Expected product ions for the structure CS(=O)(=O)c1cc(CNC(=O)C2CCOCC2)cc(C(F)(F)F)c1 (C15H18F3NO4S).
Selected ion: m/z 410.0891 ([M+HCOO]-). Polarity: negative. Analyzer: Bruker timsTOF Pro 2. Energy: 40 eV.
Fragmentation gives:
160.0141	7
223.0046	33
232.0242	3
252.0320	11
263.9953	4
278.0113	4
279.0182	3
300.1232	16
329.0542	3
344.0769	5
364.0841	100
CCS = 188.8
